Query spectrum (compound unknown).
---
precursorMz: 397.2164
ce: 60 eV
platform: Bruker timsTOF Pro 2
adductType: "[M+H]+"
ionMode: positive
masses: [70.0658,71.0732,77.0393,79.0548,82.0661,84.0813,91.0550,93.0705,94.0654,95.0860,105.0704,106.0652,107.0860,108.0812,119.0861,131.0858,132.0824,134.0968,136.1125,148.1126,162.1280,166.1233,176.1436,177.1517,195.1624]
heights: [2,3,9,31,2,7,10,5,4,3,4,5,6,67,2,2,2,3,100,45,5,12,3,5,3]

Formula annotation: C20H32N2O4S. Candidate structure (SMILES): CC1(C)CN(S(=O)(=O)Cc2cc(C(C)(C)C)on2)CC2(CC3CCC2C3)O1.
